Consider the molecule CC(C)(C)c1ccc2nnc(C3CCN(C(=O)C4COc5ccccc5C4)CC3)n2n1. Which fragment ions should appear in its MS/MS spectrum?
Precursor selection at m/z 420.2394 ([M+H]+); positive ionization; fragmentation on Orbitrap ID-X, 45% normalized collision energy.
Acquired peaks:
<peaks>
57.0697 / 2.7 = C4H9+;
105.0696 / 4.2 = C8H9+;
133.0645 / 13.7 = C9H9O+;
204.1243 / 5.2 = C10H14N5+;
260.1868 / 100.0 = C14H22N5+;
390.2284 / 5.5 = C23H28N5O+;
402.2285 / 6.2 = C24H28N5O+;
420.2390 / 8.4 = C24H30N5O2+
</peaks>
